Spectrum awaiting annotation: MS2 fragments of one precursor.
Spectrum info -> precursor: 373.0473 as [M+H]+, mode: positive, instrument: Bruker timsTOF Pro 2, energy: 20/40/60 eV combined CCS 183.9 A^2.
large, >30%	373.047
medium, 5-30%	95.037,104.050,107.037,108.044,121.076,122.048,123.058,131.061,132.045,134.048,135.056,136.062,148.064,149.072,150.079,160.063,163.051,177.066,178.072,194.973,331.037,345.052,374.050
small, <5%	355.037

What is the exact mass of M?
372.0392
Ion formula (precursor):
C15H12F3N2O4S+
Propose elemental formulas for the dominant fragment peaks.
135.056 C7H7N2O+, 134.048 C7H6N2O+, 122.048 C6H6N2O+
Calculated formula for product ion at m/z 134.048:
C7H6N2O+
Single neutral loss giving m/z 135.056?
C8H5F3O3S
Which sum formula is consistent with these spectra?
C15H11F3N2O4S
Degrees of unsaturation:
10
Does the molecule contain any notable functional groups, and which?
lactam; aniline nitrogen; sulfonamide; benzene ring; aryl fluoride
What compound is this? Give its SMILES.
CC1Oc2ccc(NS(=O)(=O)c3ccc(F)c(F)c3F)cc2NC1=O
Common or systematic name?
2,3,4-trifluoro-N-(2-methyl-3-oxo-3,4-dihydro-2H-1,4-benzoxazin-6-yl)benzene-1-sulfonamide
